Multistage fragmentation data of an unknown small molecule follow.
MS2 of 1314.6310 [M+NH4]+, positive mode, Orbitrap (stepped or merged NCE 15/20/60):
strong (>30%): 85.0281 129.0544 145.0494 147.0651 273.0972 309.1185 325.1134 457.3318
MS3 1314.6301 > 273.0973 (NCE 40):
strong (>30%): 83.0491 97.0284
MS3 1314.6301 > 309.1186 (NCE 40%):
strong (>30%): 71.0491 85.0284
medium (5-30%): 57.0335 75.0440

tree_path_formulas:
C60H100NO30+ -(C48H83NO23)-> C12H17O7+
C60H100NO30+ -(C48H79NO21)-> C12H21O9+
Formula	C60H96O30
Class	Lipids and lipid-like molecules > Prenol lipids > Terpene glycosides
Smiles	CC1OC(OC2C(CO)OC(OCC3OC(OC(=O)C45CCC(C)(C)CC4C4=CCC6C7(C)CC(O)C(OC8OC(CO)C(O)C(O)C8O)C(C)(C(=O)O)C7CCC6(C)C4(C)CC5)C(OC4OC(CO)C(O)C(O)C4O)C(O)C3O)C(O)C2O)C(O)C(O)C1O
